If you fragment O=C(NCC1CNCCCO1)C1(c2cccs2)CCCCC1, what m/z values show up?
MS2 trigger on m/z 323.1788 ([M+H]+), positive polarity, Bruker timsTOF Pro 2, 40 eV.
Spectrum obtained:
+++ [above 30% of base peak]: [165.0736 [C10H13S+] 97.0111 [C5H5S+]]
++ [5-30%]: [114.0918 [C6H12NO+] 81.0702 [C6H9+]]
+ [below 5%]: [123.0266 [C7H7S+] 96.0809 [C6H10N+]]
Ion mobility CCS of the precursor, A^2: 175.1
